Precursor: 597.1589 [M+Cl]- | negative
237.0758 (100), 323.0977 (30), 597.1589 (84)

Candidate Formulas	C24H34O15 (-0.5 ppm), C29H36ClFN2O2S2 (+0.8 ppm), C24H37Cl2F4N2O2P (-1.9 ppm), C26H29ClF2N6O4 (-2.1 ppm), C25H34F3N2O5PS (+3.0 ppm); 322 CHNOPSFCl formulas within 5 ppm
Formula	C24H34O15
Class	Phenylpropanoids and polyketides / Cinnamic acids and derivatives
Groups	ester; alcohol; methoxy; glycoside; benzene ring
Smiles	COc1cc(C=CC(=O)OC2C(O)C(CO)OC2(CO)OC2OC(CO)C(O)C(O)C2O)cc(OC)c1OC
Name	Glomeratose A
Main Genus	Polygala
Instrument	Orbitrap ID-X
Collision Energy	NCE 20/30/60 merged
